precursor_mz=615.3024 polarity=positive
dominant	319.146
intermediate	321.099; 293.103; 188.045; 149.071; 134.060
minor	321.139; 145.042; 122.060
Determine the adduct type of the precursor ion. [2M+Na]+
Which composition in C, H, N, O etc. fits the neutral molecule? C15H24N2O2S
Which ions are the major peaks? 149.071 C8H9N2O+; 134.060 C8H8NO+
Predicted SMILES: O=C1CC(C(=O)N2CCSC3(CCCCC3)C2)CCN1
Instrument: Bruker timsTOF Pro 2
Collision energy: 60 eV
CCS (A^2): 248.1
